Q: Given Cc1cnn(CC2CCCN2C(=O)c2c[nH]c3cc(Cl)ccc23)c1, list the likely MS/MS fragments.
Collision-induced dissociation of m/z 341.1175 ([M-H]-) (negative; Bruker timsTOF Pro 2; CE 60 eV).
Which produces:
81.0465|100, 149.0043|23, 150.0114|13
